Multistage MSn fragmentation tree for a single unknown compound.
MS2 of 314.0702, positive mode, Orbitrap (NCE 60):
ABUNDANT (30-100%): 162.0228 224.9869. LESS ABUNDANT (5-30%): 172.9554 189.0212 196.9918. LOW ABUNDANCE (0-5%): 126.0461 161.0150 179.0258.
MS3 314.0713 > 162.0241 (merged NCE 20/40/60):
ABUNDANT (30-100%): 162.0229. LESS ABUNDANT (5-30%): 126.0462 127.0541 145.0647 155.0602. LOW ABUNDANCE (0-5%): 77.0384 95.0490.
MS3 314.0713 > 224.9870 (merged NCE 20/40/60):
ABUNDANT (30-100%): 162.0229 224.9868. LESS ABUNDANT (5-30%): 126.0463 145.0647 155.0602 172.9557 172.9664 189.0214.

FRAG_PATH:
C15H18Cl2NO2+ -(C5H11ClNO2)-> C10H7Cl+
C15H18Cl2NO2+ -(C4H11NO)-> C11H7Cl2O+
{"adduct": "[M+H]+", "formula": "C15H17Cl2NO2", "smiles": "CC(C)(CO)NCc1ccc(-c2ccc(Cl)cc2Cl)o1"}
